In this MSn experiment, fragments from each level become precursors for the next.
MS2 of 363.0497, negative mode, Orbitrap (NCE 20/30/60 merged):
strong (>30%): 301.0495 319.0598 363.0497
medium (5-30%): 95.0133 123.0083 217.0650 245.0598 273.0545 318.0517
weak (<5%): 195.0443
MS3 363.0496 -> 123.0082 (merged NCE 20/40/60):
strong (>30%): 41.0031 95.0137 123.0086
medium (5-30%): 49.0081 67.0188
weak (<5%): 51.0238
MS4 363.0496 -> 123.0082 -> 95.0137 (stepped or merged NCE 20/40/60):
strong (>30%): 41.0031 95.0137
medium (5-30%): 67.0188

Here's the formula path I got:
C20H11O7- -(C14H8O4)-> C6H3O3- -(CO)-> C5H3O2-
adduct: [M-H]-
formula: C20H12O7
class: Organoheterocyclic compounds > Benzopyrans > 1-benzopyrans
smiles: O=C1OC2(c3ccccc31)c1ccc(O)c(O)c1Oc1c2ccc(O)c1O
name: Gallein
